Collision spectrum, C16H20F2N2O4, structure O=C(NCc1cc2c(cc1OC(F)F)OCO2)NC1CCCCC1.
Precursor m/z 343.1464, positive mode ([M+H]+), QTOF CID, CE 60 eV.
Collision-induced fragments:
S (> 30 %): 151.040. M (5–30 %): 77.039 [C6H5+] 93.034 [C6H5O+] 95.029 97.045 121.029 [C7H5O2+] 153.036 201.036 [C9H7F2O3+].
